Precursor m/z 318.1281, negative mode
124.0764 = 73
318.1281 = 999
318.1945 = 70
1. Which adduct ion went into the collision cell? [M-H]-
2. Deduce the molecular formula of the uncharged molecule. C16H21N3O2S
3. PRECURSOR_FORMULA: C16H20N3O2S-
4. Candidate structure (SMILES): Cc1cc(S(=O)(=O)NC(C)CCc2ccccc2)cnc1N
5. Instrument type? Orbitrap ID-X
6. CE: NCE 20
